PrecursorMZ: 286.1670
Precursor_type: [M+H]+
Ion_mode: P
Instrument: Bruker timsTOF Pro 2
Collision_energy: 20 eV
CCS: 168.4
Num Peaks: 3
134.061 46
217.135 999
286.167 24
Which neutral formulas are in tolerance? C7H21ClFN9 (+1.7 ppm), C15H19N5O (+2.7 ppm), C14H24ClN3O (-3.7 ppm), C10H25FN3O3P (-7.1 ppm), C11H25ClFN3O2 (-7.7 ppm); 14 CHNOPSFCl formulas within 10 ppm. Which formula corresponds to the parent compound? C15H19N5O. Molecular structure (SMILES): C(C1CCCN1C(=O)c1cncc(CC)c1)n1ccnn1.
